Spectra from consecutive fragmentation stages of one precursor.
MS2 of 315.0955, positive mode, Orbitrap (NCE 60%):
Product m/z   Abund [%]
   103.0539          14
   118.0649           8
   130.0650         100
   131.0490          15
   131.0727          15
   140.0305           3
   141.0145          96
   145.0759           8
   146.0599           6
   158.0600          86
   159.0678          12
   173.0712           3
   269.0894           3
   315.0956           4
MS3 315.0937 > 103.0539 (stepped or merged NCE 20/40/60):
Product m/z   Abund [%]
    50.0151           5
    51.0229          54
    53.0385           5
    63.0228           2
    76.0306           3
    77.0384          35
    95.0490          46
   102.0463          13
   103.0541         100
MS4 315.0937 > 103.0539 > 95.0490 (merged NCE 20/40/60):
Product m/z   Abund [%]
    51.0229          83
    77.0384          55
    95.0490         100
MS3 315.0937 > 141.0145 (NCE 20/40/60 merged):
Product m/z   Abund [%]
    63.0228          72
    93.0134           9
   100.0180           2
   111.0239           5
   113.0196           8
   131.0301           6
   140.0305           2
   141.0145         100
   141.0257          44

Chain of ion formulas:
C17H13F2N2O2+ -(C10H10N2O)-> C7H3F2O+
{"adduct": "[M+H]+", "formula": "C17H12F2N2O2", "smiles": "O=C(NCc1ccc(-c2ccoc2)nc1)c1c(F)cccc1F"}
